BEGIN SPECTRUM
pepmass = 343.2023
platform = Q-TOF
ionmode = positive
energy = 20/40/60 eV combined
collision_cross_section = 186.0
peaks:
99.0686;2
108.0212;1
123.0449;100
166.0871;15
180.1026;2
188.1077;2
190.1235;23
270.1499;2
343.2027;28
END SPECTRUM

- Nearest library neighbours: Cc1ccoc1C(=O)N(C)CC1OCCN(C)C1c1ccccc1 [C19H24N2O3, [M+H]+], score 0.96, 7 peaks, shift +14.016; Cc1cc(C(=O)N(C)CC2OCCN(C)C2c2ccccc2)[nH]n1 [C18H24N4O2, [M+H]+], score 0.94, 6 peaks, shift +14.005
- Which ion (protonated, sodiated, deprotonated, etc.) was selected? [M+H]+
- Deduce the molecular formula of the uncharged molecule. C20H26N2O3
- Precursor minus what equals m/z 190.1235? C8H11NO2
- Count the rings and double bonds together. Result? 9
- Structure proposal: CCc1ccc(C(=O)N(C)CC2OCCN(C)C2c2ccccc2)o1
